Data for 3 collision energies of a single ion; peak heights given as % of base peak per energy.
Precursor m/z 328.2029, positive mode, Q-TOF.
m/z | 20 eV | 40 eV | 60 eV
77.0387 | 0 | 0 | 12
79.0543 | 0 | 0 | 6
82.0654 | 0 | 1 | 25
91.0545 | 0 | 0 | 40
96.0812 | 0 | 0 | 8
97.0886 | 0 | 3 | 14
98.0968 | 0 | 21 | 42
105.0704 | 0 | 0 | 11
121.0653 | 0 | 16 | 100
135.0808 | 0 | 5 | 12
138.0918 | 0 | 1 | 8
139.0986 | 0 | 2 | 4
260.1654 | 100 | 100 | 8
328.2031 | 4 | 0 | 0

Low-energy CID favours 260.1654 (C16H22NO2+), whereas high-energy CID favours 121.0653 (C8H9O+).
- Determine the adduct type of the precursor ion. [M+H]+
- Write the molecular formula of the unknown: C19H25N3O2
- Canonical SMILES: C1(Cn2cccn2)CCCCN1C(=O)CCc1cccc(OC)c1
